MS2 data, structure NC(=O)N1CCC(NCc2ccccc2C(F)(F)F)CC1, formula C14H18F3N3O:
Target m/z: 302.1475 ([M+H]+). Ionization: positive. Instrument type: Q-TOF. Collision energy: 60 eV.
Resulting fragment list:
+++, >30%:
109.0451 [C7H6F+], 159.0423 [C8H6F3+]
++, 5-30%:
84.0808 [C5H10N+], 119.0292 [C8H4F+], 139.0360
+, <5%:
67.0543 [C5H7+], 83.0289, 141.0513 [C8H7F2+]
